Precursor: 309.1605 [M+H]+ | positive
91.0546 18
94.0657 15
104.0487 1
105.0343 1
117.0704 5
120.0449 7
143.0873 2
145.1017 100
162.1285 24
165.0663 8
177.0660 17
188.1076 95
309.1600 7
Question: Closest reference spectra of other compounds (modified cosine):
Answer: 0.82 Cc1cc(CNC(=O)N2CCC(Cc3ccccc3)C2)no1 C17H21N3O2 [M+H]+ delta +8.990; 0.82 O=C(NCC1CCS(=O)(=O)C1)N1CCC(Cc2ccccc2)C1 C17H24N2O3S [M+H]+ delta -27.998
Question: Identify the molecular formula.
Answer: C19H20N2O2
Question: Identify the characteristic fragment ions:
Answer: 91.0546 = benzyl/tropylium
Question: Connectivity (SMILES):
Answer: C1(c2ccccc2)CCCCN1C(=O)C(=O)Nc1ccccc1
Question: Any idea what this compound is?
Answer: 2-oxo-N-phenyl-2-(2-phenylpiperidin-1-yl)acetamide
Question: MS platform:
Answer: Bruker timsTOF Pro 2
Question: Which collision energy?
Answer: 20 eV
Question: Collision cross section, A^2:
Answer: 171.2
